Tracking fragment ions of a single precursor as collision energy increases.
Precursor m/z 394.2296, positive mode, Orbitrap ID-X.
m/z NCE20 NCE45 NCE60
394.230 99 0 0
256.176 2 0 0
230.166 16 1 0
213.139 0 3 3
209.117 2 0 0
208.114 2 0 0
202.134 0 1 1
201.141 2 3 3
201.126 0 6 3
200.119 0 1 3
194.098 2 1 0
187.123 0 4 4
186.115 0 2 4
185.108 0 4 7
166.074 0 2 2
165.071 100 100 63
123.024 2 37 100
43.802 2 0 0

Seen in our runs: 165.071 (C10H10FO+) tops the low-energy scan, 123.024 (C7H4FO+) tops the high-energy scan.
1. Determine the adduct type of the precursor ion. [M+H]+
2. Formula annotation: C24H28FN3O
3. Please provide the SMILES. CN1CCN2c3c(cccc31)C1CN(CCCC(=O)c3ccc(F)cc3)CCC12
4. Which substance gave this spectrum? lumateperone
